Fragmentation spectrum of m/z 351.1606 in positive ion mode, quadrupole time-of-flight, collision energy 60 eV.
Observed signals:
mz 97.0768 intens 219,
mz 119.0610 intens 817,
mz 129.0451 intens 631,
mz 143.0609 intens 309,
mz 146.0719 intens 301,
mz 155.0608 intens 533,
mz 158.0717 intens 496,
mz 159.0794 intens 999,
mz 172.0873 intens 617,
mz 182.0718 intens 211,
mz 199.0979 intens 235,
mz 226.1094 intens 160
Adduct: [M+H]+
Formula: C15H22N6O2S
Smiles: c1cccc2nc(CN3CCN(S(=O)(=O)N(C)C)CC3)nc(N)c12
